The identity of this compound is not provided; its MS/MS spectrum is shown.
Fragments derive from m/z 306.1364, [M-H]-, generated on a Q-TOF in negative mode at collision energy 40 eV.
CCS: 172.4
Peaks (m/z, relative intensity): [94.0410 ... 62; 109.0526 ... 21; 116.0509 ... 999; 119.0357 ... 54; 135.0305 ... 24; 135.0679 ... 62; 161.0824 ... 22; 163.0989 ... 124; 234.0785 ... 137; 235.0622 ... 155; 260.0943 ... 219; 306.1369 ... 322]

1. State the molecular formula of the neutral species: C17H17N5O
2. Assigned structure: c1(N2CCCC2)ncncc1NC(=O)c1cccc2cc[nH]c12
